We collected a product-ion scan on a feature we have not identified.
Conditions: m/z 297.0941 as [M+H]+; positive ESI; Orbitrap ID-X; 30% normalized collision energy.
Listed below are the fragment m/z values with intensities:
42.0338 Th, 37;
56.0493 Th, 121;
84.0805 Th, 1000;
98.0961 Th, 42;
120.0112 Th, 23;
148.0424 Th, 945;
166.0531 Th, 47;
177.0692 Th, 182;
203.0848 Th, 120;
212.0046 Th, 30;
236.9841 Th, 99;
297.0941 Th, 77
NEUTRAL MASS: 296.0864
PRECURSOR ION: C10H21N2O4S2+
FRAGMENTS: 177.0692 C6H13N2O2S+; 148.0424 C5H10NO2S+; 84.0805 C5H10N+
DIAGNOSTIC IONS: 84.0805 = tetrahydropyridinium (piperidine type)
FORMULA: C10H20N2O4S2
RDBE: 2
GROUPS: sulfonamide, piperidine
SMILES: CCS(=O)(=O)C1CN(S(=O)(=O)N2CCCCC2)C1
